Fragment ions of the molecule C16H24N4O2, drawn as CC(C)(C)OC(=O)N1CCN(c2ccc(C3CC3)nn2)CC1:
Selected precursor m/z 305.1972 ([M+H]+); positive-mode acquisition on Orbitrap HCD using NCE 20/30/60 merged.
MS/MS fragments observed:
LOW, 0-5%: 121.076, 94.065, 83.060, 57.070, 44.049. MID, 5-30%: 305.198, 188.118, 162.102, 136.087, 70.065. HIGH, 30-100%: 249.135, 205.145.
